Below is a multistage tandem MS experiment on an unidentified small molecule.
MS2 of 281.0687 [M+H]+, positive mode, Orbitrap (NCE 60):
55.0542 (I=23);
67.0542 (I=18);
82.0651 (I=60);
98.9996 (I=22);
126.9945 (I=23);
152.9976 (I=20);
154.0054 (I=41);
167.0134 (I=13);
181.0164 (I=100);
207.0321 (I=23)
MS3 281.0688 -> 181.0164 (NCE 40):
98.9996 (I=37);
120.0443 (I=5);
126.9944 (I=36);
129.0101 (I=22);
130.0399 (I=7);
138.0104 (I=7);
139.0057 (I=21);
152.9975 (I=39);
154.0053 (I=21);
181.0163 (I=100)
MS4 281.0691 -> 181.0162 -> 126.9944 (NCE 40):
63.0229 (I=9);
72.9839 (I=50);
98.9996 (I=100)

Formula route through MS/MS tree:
C13H14ClN2O3+ -(C5H8O2)-> C8H6ClN2O+ -(C2H2N2)-> C6H4ClO+
FORMULA	C13H13ClN2O3
SMILES	O=C(O)C1CCN(c2noc3ccc(Cl)cc23)CC1
